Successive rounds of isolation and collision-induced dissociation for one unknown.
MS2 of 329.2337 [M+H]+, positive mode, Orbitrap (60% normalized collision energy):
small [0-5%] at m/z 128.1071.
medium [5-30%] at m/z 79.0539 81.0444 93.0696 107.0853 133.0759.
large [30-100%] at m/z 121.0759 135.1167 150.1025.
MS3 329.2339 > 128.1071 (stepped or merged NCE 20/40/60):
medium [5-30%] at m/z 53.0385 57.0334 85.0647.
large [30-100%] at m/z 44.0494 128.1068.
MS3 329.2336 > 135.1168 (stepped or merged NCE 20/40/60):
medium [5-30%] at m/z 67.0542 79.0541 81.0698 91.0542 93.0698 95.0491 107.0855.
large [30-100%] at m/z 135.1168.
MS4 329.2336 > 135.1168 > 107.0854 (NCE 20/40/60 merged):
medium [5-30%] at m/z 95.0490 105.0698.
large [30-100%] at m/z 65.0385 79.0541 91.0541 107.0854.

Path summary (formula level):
C19H29N4O+ -(C9H14N4O)-> C10H15+ -(C2H4)-> C8H11+
{"formula": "C19H28N4O", "smiles": "n1ccc(C2CCCN2CC(=O)NC2C3CC4CC(C3)CC2C4)[nH]1", "name": "N-(adamantan-2-yl)-2-[2-(1H-pyrazol-5-yl)pyrrolidin-1-yl]acetamide"}
